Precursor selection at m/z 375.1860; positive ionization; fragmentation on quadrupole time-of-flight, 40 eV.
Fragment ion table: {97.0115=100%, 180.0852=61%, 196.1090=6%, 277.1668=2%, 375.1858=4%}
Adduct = [M+H]+
Formula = C19H26N4O2S
Smiles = O=c1cc(N2CCC(O)CC2)cnn1C1CCCN(Cc2cccs2)C1
